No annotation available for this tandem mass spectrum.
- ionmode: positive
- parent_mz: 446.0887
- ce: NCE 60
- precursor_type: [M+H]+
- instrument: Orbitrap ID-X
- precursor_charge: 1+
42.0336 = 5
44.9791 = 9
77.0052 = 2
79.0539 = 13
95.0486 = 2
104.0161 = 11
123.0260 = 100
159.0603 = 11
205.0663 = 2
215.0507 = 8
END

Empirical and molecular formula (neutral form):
C22H20FNO4S2
Translate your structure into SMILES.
O=C(c1cccc(Oc2ccc(F)cc2)c1)N1CCC(c2cccs2)S(=O)(=O)CC1
